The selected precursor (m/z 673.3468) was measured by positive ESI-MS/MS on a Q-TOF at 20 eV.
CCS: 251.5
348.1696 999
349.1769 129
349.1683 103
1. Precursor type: [2M+Na]+
2. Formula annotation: C19H23N3O2
